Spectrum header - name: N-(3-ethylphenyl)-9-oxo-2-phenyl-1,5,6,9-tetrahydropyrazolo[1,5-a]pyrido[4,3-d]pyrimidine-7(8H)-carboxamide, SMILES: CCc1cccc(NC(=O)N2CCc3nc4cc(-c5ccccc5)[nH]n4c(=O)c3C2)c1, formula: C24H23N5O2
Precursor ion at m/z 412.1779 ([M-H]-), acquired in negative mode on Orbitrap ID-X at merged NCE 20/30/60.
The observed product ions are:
mz=265.1089 int=100 "C15H13N4O-" | mz=412.1776 int=34 "C24H22N5O2-" | mz=236.0829 int=26 "C14H10N3O-" | mz=208.0765 int=13 | mz=195.0685 int=5 | mz=223.0750 int=3 "C13H9N3O-"
